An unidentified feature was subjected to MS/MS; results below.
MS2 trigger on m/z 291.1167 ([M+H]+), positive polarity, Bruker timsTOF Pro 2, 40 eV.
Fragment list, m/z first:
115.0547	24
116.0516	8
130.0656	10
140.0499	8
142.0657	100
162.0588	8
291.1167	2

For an [M+H]+ ion, the uncharged species has mass 291.1167 - 1.0073 = 290.1094 Da.
Candidates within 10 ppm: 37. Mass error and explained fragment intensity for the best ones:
C15H18N2O2S +1.8 ppm, 100%
C8H15FN8OS +7.1 ppm, 100%
C15H15FN2O3 +9.5 ppm, 100%
The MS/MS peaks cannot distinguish C15H18N2O2S from C15H15FN2O3. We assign C15H18N2O2S (+1.8 ppm error, RDBE 8).
Interpretation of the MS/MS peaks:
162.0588 C6H12NO2S+, loss of C9H7N
142.0657 C10H8N+, loss of C5H11NO2S
140.0499 C10H6N+, loss of C5H13NO2S
130.0656 C9H8N+, loss of C6H11NO2S
116.0516 C5H10NS+, loss of C10H9NO2
These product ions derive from CC1CN(Cc2ccc3ccccc3n2)CCS1(=O)=O, molecular formula C15H18N2O2S.
